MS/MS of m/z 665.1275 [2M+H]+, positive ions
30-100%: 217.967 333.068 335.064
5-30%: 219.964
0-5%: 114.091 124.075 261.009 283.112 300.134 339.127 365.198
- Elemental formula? C13H17ClN2O4S
- Label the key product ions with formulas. 217.967 C7H5ClNO3S+
- What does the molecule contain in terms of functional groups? amide; sulfonamide; benzene ring; morpholine; aryl chloride
- Give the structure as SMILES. Clc1cc(C(=O)N2CCOCC2CC)ccc1S(N)(=O)=O
- Instrument: Bruker timsTOF Pro 2
- Collision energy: stepped 20/40/60 eV
- CCS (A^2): 238.6
